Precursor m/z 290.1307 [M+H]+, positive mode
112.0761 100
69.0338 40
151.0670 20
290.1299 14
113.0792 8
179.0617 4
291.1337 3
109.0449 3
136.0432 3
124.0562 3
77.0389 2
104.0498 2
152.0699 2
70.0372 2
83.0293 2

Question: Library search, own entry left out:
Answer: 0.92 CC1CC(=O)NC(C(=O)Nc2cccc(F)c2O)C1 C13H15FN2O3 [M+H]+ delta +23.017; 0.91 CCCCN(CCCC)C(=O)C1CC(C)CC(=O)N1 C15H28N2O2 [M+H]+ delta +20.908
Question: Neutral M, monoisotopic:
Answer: 289.1227
Question: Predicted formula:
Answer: C15H16FN3O2
Question: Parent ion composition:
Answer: C15H17FN3O2+
Question: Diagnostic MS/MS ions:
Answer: 109.0449 = fluorobenzyl, 77.0389 = phenyl
Question: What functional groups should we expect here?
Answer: lactam; benzene ring; aryl fluoride
Question: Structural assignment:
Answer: c1(F)cc(C)ccc1-c1noc(C2CC(C)CC(=O)N2)n1
Question: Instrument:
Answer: Bruker timsTOF Pro 2
Question: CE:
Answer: 20/40/60 eV combined
Question: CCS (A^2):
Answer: 172.4
